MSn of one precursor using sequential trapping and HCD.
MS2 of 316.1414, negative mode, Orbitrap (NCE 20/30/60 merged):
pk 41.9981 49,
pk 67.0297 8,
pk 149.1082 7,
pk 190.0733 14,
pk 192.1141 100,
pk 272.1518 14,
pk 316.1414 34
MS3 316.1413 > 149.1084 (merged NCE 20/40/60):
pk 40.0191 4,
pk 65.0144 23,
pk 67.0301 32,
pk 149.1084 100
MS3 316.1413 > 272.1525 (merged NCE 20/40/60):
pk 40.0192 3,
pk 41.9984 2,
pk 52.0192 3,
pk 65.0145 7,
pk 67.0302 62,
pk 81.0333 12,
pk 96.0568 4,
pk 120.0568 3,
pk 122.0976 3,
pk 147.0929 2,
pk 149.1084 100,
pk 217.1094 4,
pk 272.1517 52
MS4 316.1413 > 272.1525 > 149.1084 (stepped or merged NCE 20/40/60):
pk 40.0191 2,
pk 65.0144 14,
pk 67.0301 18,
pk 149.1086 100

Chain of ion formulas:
C15H18N5O3- -(C6H5N3O3)-> C9H13N2-
C15H18N5O3- -(CO2)-> C14H18N5O- -(C5H5N3O)-> C9H13N2-
ADDUCT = [M-H]-
FORMULA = C15H19N5O3
SMILES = O=C(O)Cn1ccc(NC(=O)c2cnn(C3CCCCC3)c2)n1
